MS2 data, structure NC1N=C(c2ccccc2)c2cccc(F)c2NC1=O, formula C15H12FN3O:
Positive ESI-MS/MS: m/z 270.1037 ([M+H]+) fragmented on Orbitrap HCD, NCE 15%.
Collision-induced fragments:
over 30%: 253.0786 [C15H10FN2O+]
5 to 30%: 225.0837 [C14H10FN2+] / 252.0946 [C15H11FN3+]
up to 5%: 270.1054 [C15H13FN3O+]
